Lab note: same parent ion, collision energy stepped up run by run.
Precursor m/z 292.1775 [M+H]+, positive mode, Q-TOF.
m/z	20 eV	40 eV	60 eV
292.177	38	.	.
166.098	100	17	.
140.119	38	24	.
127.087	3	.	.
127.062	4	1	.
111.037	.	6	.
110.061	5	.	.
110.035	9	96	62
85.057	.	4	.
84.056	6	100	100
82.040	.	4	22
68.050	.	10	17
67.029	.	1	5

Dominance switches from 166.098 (C8H12N3O+) to 84.056 (C3H6N3+) across the collision energy range.
Which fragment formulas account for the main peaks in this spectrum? 166.098 C8H12N3O+; 140.119 C7H14N3+; 110.035 C4H4N3O+; 84.056 C3H6N3+; 82.040 C3H4N3+; 68.050 C4H6N+. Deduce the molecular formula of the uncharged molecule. C14H21N5O2. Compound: 3-(1-butyl-1H-pyrazol-5-yl)-1-[(3,5-dimethyl-1,2-oxazol-4-yl)methyl]urea. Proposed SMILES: CCCCn1nccc1NC(=O)NCc1c(C)noc1C.
